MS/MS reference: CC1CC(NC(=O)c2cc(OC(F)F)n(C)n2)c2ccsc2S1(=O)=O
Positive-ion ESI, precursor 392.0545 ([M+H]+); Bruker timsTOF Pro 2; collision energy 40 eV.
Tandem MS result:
175.0318 999 C6H5F2N2O2+
136.0346 286
137.0421 166 C8H9S+
135.0269 122
156.9780 92 C6H5OS2+
125.0350 77 C5H5N2O2+
192.0579 43 C6H8F2N3O2+
139.9747 26
97.0110 23 C5H5S+
CCS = 181.6
